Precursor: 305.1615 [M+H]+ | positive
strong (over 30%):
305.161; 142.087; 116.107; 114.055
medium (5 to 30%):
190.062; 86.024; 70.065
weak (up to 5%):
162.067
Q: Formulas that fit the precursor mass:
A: C15H20N4O3 (+2.2 ppm), C14H25ClN2O3 (-3.8 ppm), C11H24F3N2O2P (+4.8 ppm), C10H20F4N4O2 (+6.5 ppm); 20 CHNOPSFCl formulas within 10 ppm
Q: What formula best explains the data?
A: C15H20N4O3
Q: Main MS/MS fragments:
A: 190.062 C9H8N3O2+; 142.087 C7H12NO2+; 116.107 C6H14NO+; 114.055 C5H8NO2+; 70.065 C4H8N+
Q: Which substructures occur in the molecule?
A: urea, pyrrolidine, furan, pyrazole
Q: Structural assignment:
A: CCOC1CCN(C(=O)Nc2cn(C)nc2-c2ccco2)C1
Q: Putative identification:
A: (3S)-3-ethoxy-N-[3-(furan-2-yl)-1-methyl-1H-pyrazol-4-yl]pyrrolidine-1-carboxamide
Q: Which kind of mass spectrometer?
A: Bruker timsTOF Pro 2
Q: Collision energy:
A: 20 eV
Q: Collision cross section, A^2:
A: 171.2
